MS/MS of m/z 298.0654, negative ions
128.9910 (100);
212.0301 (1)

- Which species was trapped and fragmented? [M-H]-
- Mass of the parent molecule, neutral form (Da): 299.0724
- What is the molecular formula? C14H15ClFNO3
- Can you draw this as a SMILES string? CC(CN(C(=O)c1cc(Cl)ccc1F)C1CC1)C(=O)O
- Which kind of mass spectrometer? Bruker timsTOF Pro 2
- Which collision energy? 40 eV
- Collision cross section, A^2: 175.8
